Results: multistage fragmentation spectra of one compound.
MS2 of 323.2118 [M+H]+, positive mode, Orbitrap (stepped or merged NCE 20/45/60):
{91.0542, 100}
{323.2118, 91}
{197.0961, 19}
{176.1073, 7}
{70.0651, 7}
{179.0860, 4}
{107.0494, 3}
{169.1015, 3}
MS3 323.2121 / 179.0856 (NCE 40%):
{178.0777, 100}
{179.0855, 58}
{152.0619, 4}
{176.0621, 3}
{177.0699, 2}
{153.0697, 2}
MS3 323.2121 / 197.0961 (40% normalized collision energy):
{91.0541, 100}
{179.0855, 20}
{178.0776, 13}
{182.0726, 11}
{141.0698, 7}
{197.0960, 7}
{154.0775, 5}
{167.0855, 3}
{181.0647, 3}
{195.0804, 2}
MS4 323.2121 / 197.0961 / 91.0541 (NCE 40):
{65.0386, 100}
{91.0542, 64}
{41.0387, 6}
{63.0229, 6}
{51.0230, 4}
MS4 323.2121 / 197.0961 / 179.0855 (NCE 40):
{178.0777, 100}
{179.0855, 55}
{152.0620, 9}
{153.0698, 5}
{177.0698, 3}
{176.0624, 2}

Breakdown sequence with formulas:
C21H27N2O+, minus C7H16N2O gives C14H11+
C21H27N2O+, minus C7H14N2 gives C14H13O+, minus C7H6O gives C7H7+
C21H27N2O+, minus C7H14N2 gives C14H13O+, minus H2O gives C14H11+
1. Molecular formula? C21H26N2O
2. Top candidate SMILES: c1ccc(COc2ccccc2CNC2CN3CCC2CC3)cc1
